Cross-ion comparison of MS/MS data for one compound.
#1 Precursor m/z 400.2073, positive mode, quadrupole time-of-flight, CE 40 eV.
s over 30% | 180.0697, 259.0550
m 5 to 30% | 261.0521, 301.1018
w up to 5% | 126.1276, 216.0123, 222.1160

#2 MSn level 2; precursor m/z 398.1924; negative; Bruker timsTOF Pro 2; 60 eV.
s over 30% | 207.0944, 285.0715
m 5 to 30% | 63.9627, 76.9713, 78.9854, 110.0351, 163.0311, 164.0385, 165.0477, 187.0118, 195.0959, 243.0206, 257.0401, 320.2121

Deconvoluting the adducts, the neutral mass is 399.2000 from 400.2073 as [M+H]+, 399.1997 from 398.1924 as [M-H]-.
formula	C19H30FN3O3S
fragments	from the [M-H]- precursor, 320.2121 C18H27FN3O-; 285.0715 C12H14FN2O3S-; 207.0944 C11H12FN2O-; 187.0118 C7H6FNO2S-; 78.9854 CH3O2S-
smiles	CC(C)N(CCN1CCCCCC1)C(=O)c1ccc(F)c(NS(C)(=O)=O)c1
